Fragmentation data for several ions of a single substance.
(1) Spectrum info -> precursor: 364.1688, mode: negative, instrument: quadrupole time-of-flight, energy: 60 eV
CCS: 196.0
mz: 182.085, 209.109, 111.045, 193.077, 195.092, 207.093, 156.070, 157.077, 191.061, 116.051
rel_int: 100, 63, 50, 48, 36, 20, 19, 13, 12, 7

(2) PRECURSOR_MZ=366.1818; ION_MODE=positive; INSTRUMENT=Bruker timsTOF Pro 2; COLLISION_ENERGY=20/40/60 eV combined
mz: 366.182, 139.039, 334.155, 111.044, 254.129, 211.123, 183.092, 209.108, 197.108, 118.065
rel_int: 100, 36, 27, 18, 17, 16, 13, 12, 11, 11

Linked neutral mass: 365.1761 from 364.1688 as [M-H]-, 365.1745 from 366.1818 as [M+H]+
1. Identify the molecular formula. C21H23N3O3
2. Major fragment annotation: from the [M-H]- precursor, 209.109 C14H13N2-; 207.093 C14H11N2-; 193.077 C13H9N2-; 182.085 C12H10N2-; 111.045 C6H7O2-
3. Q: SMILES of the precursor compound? c1cccc(-c2c[nH]c(C3CCCCN3C(=O)c3ccc(COC)o3)n2)c1
